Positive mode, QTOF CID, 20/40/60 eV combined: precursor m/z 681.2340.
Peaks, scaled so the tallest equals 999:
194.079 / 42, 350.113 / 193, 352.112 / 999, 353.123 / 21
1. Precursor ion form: [2M+Na]+
2. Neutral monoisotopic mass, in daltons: 329.1239
3. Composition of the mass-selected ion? C32H36F6N2NaO6+
4. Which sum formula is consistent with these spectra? C16H18F3NO3
5. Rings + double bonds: 7
6. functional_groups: carboxylic acid; amide; benzene ring; pyrrolidine; trifluoromethyl
7. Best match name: 1-{2-methyl-3-[3-(trifluoromethyl)phenyl]propanoyl}pyrrolidine-3-carboxylic acid
8. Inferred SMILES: OC(=O)C1CCN(C(=O)C(C)Cc2cccc(C(F)(F)F)c2)C1
